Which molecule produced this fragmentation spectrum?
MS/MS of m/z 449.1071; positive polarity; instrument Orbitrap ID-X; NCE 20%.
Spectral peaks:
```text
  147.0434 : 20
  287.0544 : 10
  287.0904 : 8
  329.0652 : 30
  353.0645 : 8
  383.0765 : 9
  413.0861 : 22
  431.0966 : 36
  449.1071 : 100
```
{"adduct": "[M+H-H2O]+", "formula": "C21H22O12", "smiles": "COc1cc(C(=O)O)ccc1OC1OC(COC(=O)c2ccc(O)c(O)c2)C(O)C(O)C1O"}
